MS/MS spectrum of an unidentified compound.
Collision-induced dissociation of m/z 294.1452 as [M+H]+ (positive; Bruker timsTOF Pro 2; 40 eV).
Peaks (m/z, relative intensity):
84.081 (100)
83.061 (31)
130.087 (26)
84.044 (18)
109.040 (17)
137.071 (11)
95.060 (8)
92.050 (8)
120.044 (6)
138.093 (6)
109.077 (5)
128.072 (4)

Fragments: 130.087 C6H12NO2+; 84.081 C5H10N+; 83.061 C4H7N2+
Diagnostic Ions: 84.081 = tetrahydropyridinium (piperidine type)
Formula: C14H19N3O4
Rdbe: 7
Groups: carboxylic acid, amide, piperidine
Name: 1-[3-(3-cyclopropyl-1,2,4-oxadiazol-5-yl)propanoyl]piperidine-2-carboxylic acid
Smiles: O=C(O)C1CCCCN1C(=O)CCc1nc(C2CC2)no1
